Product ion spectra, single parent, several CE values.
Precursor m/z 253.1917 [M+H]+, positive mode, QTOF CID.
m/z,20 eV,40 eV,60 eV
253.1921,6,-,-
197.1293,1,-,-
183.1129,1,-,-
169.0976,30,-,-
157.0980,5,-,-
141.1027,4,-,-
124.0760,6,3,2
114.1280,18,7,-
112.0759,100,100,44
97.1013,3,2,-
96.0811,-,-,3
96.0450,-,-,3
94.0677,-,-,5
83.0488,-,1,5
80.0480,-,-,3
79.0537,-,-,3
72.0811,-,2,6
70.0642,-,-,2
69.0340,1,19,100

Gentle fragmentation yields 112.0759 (C6H10NO+) as the main ion, while stronger fragmentation makes 69.0340 (C4H5O+) the main ion.
{"fragments": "169.0976 C8H13N2O2+, 114.1280 C7H16N+, 112.0759 C6H10NO+, 69.0340 C4H5O+", "formula": "C14H24N2O2", "smiles": "CC1CC(=O)NC(C(=O)NC2C(C)(C)C2(C)C)C1"}
